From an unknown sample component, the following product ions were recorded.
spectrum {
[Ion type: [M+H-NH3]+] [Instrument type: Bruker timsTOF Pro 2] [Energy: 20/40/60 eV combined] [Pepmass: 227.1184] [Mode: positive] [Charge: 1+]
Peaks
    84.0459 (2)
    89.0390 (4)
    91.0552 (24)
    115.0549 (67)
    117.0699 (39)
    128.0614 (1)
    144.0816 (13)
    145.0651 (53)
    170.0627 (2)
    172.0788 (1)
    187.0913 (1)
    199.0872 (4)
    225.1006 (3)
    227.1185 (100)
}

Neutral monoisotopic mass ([M+H-NH3]+): 227.1184 + 16.0193 = 243.1377 Da
Note: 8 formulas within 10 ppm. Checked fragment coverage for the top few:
C6H19ClFN7 +0.9 ppm, 36%
C14H17N3O +2.1 ppm, 98%
C11H18FN3O2 -2.6 ppm, 36%
C7H14FN9 +8.4 ppm, 97%
Taking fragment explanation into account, C14H17N3O ranks highest (+2.1 ppm; RDBE 8).
Candidate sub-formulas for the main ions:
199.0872 C12H11N2O+, loss of ethylene (C2H4)
117.0699 C9H9+, loss of C5H6N2O
115.0549 C9H7+, loss of C5H8N2O
91.0552 C7H7+, loss of C7H8N2O; benzyl/tropylium
89.0390 C7H5+, loss of C7H10N2O
Substructure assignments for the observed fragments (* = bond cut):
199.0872 *Cc1noc(-c2ccc3c(c2)CCC3)n1
117.0699 *c1ccc2c(c1)CCC2
115.0549 *c1ccc2c(c1)CCC2
The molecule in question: 3-[5-(2,3-dihydro-1H-inden-5-yl)-1,2,4-oxadiazol-3-yl]propan-1-amine (C14H17N3O), SMILES NCCCc1noc(-c2ccc3c(c2)CCC3)n1.
